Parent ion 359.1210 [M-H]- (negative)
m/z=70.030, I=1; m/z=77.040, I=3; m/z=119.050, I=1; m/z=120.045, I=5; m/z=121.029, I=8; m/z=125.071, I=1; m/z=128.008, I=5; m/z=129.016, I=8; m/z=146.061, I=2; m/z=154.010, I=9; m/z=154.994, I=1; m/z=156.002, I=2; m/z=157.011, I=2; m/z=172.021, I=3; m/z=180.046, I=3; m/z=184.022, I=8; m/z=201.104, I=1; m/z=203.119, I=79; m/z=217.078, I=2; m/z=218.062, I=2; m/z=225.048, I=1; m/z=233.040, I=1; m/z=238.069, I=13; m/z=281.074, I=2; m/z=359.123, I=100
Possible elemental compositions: C19H18F2N2O3 (-0.8 ppm), C25H16N2O (+5.6 ppm), C17H20N4O3S (+7.4 ppm), C10H24N4O8S (-8.9 ppm); 97 CHNOPSFCl formulas within 10 ppm. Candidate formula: C19H18F2N2O3. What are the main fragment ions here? 238.069 C12H10F2NO2-; 203.119 C12H15N2O-; 184.022 C8H4F2NO2-; 129.016 C6H3F2O-; 121.029 C7H5O2-. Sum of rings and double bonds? 11. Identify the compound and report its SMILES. O=C(NC1CCN(C(=O)c2cc(F)c(O)c(F)c2)CC1)c1ccccc1. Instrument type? Bruker timsTOF Pro 2. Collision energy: 40 eV. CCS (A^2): 189.6.
